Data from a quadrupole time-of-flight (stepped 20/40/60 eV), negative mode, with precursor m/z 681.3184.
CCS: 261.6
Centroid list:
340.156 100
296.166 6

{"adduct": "[2M-H]-", "formula": "C20H23NO4", "smiles": "CC1CC(C(=O)NC(C)(C)c2ccc3ccccc3c2)OC1C(=O)O"}
